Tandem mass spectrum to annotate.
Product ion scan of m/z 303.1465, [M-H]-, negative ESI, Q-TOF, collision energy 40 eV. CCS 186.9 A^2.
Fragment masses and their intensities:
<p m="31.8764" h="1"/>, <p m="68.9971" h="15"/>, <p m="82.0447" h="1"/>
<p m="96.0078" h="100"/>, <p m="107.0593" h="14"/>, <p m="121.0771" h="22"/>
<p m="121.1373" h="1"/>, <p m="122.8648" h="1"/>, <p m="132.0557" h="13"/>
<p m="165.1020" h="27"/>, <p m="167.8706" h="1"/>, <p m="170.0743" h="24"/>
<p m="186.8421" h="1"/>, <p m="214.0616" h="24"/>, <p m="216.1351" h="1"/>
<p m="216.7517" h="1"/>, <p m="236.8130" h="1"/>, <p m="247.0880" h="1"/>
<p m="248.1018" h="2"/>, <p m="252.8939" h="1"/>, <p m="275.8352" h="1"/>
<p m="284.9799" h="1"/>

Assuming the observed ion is [M-H]-, M is 303.1465 + 1.0073 = 304.1538 Da.
There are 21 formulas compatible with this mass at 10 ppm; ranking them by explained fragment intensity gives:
C15H20N4O3 +0.8 ppm, 95%
C9H21N8O2P +4.2 ppm, 95%
C13H25N2O4P -4.7 ppm, 94%
C14H25ClN2O3 -5.2 ppm, 94%
Equal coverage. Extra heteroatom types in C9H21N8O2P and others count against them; C15H20N4O3 stands (+0.8 ppm, RDBE 8).
The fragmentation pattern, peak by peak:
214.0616 C11H8N3O2-, loss of C4H11NO
170.0743 C10H8N3-, loss of C5H11NO3
165.1020 C9H13N2O-, loss of C6H6N2O2
132.0557 C7H6N3-, loss of C8H13NO3
121.0771 C7H9N2-, loss of C8H10N2O3
Substructure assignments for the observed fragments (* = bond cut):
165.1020 *c1c2c(nn1C)C(C)OC(C)C2
Taken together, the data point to Cc1cc(CNC(=O)c2c3c(nn2C)C(C)OC(C)C3)on1 (C15H20N4O3).
